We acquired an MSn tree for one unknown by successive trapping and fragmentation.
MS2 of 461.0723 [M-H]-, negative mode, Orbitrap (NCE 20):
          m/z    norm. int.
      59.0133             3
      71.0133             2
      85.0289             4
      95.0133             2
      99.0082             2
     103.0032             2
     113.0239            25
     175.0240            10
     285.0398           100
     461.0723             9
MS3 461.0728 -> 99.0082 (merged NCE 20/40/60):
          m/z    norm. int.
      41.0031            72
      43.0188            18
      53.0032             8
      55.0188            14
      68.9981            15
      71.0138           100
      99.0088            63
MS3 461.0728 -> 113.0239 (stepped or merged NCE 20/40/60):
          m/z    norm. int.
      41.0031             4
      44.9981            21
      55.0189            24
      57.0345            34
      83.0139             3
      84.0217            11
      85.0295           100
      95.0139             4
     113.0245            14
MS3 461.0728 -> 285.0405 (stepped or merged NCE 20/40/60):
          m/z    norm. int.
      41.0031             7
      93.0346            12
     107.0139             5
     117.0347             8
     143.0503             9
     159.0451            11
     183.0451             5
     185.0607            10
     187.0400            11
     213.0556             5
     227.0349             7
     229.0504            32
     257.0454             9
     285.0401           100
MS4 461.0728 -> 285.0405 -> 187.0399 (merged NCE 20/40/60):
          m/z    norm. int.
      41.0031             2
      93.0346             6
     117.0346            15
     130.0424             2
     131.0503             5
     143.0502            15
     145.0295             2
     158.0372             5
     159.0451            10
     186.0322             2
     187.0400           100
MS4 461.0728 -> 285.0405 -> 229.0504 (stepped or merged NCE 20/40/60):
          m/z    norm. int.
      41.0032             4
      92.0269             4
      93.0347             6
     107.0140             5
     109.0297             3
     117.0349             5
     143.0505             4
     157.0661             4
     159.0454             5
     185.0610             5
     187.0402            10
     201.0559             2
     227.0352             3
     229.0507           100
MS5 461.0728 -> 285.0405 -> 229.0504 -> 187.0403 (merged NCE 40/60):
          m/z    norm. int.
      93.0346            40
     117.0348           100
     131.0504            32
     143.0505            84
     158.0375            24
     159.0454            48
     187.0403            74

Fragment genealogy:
C21H17O12- -(C17H14O9)-> C4H3O3-
C21H17O12- -(C16H12O9)-> C5H5O3-
C21H17O12- -(C6H8O6)-> C15H9O6- -(C2O2)-> C13H9O4- -(C2H2O)-> C11H7O3-
formula: C21H18O12
name: Kaempferol 3-O-glucuronide
smiles: O=C(O)C1OC(Oc2c(-c3ccc(O)cc3)oc3cc(O)cc(O)c3c2=O)C(O)C(O)C1O
reported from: Centella asiatica, Phaseolus vulgaris and others
